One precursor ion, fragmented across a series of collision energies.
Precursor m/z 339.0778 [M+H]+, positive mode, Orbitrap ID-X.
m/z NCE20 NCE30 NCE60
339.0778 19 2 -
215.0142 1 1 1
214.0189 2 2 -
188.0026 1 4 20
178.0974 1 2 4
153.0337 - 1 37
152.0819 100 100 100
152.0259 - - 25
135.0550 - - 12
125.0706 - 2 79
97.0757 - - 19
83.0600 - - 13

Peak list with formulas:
188.0026 C8H8Cl2N+, 152.0819 C7H10N3O+, 152.0259 C8H7ClN+, 135.0550 C7H7N2O+, 83.0600 C4H7N2+
Assigned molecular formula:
C15H16Cl2N4O
Propose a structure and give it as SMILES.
c1(Cl)cccc(N2CCN(c3nccn(C)c3=O)CC2)c1Cl
